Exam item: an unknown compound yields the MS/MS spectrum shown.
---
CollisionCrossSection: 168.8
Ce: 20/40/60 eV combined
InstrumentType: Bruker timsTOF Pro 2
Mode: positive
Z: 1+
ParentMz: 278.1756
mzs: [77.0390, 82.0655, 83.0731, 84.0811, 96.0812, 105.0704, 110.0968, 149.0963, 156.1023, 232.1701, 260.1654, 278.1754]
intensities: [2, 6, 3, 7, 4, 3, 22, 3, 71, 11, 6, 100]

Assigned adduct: [M+H]+. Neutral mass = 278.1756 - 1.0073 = 277.1683 Da.
Mass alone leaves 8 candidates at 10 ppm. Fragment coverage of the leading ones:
C16H23NO3 +1.9 ppm, 100%
C13H24FNO4 -2.2 ppm, 81%
C9H20FN7O2 +7.5 ppm, 84%
Formula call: C16H23NO3 | +1.9 ppm | RDBE 6
Given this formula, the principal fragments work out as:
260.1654 C16H22NO2+, loss of water (H2O)
232.1701 C15H22NO+, loss of formic acid (or H2O + CO) (CH2O2)
156.1023 C8H14NO2+, loss of C8H10O
110.0968 C7H12N+, loss of C9H12O3
96.0812 C6H10N+, loss of C10H14O3
84.0811 C5H10N+, loss of C11H14O3; tetrahydropyridinium (piperidine type)
82.0655 C5H8N+, loss of C11H16O3
Fragment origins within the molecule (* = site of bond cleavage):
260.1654 *C(=O)C1CCCN(CCOc2cc(C)ccc2C)C1
232.1701 *C1CCCN(CCOc2cc(C)ccc2C)C1
156.1023 *CCN1CCCC(C(=O)O)C1
110.0968 *CCN1CCCC(*)C1
Solution: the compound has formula C16H23NO3 and SMILES OC(=O)C1CCCN(CCOc2cc(C)ccc2C)C1.
